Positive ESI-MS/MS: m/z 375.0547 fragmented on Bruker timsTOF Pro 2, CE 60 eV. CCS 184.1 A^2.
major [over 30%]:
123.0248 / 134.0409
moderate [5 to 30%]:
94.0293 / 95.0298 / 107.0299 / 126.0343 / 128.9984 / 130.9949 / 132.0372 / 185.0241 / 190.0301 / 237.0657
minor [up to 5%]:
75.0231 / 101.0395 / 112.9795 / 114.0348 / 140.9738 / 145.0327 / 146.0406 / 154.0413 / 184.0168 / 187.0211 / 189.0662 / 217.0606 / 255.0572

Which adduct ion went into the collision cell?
[M+H]+
Which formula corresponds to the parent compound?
C18H12ClFN2O4
Canonical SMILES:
O=C(Nc1cc2c(cc1Cl)OCCO2)c1cc(-c2ccccc2F)on1
